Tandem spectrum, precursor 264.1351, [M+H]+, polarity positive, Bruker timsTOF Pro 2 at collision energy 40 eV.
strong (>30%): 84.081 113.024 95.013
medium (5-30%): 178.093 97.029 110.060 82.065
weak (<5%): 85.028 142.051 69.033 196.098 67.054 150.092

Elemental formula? C13H17N3O3. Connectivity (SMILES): O=C(O)C1(C(=O)N2CCCC(n3cccn3)C2)CC1.
